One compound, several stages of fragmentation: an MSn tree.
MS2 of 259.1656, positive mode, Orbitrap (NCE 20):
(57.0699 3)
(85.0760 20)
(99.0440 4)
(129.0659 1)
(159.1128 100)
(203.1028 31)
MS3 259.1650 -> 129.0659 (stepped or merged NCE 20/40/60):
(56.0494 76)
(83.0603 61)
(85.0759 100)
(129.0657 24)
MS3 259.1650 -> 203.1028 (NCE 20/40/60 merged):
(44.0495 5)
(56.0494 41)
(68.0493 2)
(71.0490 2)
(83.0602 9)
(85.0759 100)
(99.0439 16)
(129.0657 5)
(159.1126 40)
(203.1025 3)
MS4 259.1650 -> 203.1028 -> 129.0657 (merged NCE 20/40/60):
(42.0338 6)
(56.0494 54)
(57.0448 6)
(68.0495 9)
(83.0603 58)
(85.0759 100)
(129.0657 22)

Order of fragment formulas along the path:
C12H23N2O4+ -(C7H14O2)-> C5H9N2O2+
C12H23N2O4+ -(C4H8)-> C8H15N2O4+ -(C3H6O2)-> C5H9N2O2+
{"adduct": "[M+H]+", "formula": "C12H22N2O4", "smiles": "COC(=O)CC1CNCCN1C(=O)OC(C)(C)C"}
